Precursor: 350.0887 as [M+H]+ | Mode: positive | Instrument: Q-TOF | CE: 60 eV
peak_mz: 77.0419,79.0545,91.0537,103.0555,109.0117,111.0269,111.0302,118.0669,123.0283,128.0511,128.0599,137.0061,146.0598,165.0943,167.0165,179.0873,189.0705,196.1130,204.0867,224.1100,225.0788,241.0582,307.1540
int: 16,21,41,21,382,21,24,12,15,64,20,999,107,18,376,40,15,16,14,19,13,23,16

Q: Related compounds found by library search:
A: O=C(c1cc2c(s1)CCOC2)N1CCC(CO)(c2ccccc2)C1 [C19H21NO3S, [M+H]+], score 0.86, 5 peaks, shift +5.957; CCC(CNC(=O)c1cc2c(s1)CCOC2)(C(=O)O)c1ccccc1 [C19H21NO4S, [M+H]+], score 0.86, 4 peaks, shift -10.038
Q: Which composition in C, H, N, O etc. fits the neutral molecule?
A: C17H19NO3S2
Q: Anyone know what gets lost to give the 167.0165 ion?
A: C9H13NOS
Q: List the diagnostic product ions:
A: 91.0537 = benzyl/tropylium
Q: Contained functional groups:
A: amide, benzene ring, thiophene
Q: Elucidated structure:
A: Cc1c(CS(C)=O)cccc1NC(=O)c1cc2c(s1)CCOC2
